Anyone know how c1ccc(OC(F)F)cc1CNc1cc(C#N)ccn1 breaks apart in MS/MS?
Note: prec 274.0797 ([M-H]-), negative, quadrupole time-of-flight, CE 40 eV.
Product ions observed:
mz[95.0308]=169 C6H4F-
mz[103.0305]=754 C6H3N2-
mz[116.0248]=349 C6H2N3-
mz[118.0411]=999 C6H4N3-
mz[120.0468]=233 C7H6NO-
mz[130.0410]=260 C7H4N3-
mz[179.0608]=166
mz[189.0447]=217
mz[197.0708]=80
mz[206.0710]=126
mz[207.0588]=92 C13H7N2O-
mz[224.0828]=315
